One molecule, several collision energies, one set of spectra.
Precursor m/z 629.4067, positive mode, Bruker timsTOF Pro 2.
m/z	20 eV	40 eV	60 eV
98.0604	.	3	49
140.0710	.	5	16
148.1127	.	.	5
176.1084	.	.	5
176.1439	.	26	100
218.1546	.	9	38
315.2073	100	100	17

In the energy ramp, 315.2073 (C19H27N2O2+) starts as the base peak and 176.1439 (C12H18N+) ends as it.
Q: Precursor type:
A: [2M+H]+
Q: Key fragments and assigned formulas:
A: 315.2073 C19H27N2O2+, 218.1546 C14H20NO+, 176.1439 C12H18N+, 140.0710 C7H10NO2+, 98.0604 C5H8NO+
Q: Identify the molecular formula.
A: C19H26N2O2
Q: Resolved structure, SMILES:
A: O=C(CC1CCCC(=O)N1)N1CCCc2cc(C(C)C)ccc21
